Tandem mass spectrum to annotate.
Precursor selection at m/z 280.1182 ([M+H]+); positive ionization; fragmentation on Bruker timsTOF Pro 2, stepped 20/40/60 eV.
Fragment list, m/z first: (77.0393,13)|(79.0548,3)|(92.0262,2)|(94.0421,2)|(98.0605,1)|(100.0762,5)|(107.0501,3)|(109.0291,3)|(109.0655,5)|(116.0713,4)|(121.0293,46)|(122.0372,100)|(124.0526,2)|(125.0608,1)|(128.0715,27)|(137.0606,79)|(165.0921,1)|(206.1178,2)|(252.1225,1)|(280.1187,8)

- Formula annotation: C14H17NO5
- Can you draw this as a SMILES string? COc1ccccc1OCC(=O)N(CC(=O)O)C1CC1
